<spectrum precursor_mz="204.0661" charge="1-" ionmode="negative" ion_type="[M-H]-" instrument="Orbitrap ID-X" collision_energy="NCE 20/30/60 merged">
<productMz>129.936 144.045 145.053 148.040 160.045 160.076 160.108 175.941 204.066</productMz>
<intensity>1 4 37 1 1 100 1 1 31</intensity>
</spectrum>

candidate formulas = C6H12ClN5O (+1.7 ppm), C5H12N5O2P (+2.5 ppm), C11H11NO3 (-2.5 ppm), C6H11F4NO2 (+3.8 ppm); 5 CHNOPSFCl formulas within 5 ppm
formula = C11H11NO3
fragments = 160.076 C10H10NO-; 145.053 C9H7NO-; 144.045 C9H6NO-
neutral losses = CO2 (carbon dioxide) to 160.076
rdbe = 7
groups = carboxylic acid, lactam, benzene ring
smiles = CC1(C)C(=O)Nc2cc(C(=O)O)ccc21
